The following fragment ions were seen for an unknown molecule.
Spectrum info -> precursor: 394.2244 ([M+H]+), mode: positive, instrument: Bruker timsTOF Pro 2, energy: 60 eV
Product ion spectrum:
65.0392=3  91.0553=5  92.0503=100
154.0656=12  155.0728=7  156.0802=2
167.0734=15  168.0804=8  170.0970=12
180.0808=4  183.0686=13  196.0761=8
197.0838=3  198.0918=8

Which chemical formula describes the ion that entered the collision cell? C22H28N5O2+
Key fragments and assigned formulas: 198.0918 C13H12NO+; 170.0970 C12H12N+; 167.0734 C12H9N+; 154.0656 C11H8N+; 92.0503 C6H6N+
Any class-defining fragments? 91.0553 = benzyl/tropylium
Q: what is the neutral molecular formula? C22H27N5O2
Which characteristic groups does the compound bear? tertiary amine; aniline nitrogen; benzene ring; pyridine; piperidine
Predicted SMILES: CN(C)c1noc(C2CCCN(Cc3ccccc3OCc3cccnc3)C2)n1
